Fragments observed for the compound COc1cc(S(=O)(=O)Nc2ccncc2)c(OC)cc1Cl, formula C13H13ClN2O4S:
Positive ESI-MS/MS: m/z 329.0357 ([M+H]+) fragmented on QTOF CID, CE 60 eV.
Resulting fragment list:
Mass	Abundance
67.0419	70
74.0150	8
75.0232	26
77.0385	40
78.0468	21
93.0449	23
94.0528	100
98.9992	16
99.0557	20
108.0567	24
109.0291	8
110.9998	35
112.9791	14
124.0521	14
125.9875	41
128.0028	8
140.9749	12
155.9977	13
